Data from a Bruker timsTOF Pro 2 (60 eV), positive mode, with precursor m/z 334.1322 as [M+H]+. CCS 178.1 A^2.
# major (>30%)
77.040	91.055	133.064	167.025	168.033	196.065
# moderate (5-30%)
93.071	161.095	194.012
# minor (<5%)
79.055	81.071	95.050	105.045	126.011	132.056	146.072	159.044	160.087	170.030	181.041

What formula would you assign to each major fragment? 196.065 C9H11ClN3+, 194.012 C8H5ClN3O+, 168.033 C7H7ClN3+, 146.072 C8H8N3+, 132.056 C7H6N3+, 93.071 C7H9+, 91.055 C7H7+, 77.040 C6H5+. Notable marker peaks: 77.040 = phenyl. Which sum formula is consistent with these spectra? C17H20ClN3O2. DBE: 9. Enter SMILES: c12cc(Cl)ccc1n(CC)c(NC(=O)C1CC13CCOCC3)n2. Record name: N-(5-chloro-1-ethyl-1H-1,3-benzodiazol-2-yl)-6-oxaspiro[2.5]octane-1-carboxamide.
